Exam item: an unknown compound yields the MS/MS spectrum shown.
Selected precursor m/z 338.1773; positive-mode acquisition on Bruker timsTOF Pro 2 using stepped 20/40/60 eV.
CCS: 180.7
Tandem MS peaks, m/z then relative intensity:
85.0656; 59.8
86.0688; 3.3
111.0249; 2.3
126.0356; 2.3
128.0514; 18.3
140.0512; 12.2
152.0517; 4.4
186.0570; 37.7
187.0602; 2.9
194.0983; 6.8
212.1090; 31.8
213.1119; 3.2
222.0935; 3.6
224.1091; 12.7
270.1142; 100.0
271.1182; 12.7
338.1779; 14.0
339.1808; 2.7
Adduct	[M+H]+
Neutral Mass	337.1689
Precursor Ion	C18H25FNO4+
Formula	C18H24FNO4
Name	2-(cyclopentyloxy)-N-{5-fluoro-2-[(oxolan-2-yl)methoxy]phenyl}acetamide
Smiles	O=C(COC1CCCC1)Nc1cc(F)ccc1OCC1CCCO1
